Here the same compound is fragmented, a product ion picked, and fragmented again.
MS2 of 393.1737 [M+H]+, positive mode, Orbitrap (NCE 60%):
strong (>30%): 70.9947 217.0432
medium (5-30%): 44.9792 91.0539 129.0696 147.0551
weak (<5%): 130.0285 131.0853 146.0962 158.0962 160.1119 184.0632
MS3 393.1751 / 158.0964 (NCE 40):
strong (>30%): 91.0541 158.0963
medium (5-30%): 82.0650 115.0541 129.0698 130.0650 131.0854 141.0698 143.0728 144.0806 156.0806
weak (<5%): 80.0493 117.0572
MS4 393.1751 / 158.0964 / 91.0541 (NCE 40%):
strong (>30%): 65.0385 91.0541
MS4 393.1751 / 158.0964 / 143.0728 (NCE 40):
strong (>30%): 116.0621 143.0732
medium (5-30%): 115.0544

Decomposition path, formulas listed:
C22H25N4OS+, minus C11H13N3OS gives C11H12N+, minus C4H5N gives C7H7+
C22H25N4OS+, minus C11H13N3OS gives C11H12N+, minus CH3 gives C10H9N+
Candidate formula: C22H24N4OS
Structure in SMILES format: C(c1csc(-c2ccc(C(N)=O)cc2)n1)N1CC(CN)C(c2ccccc2)C1
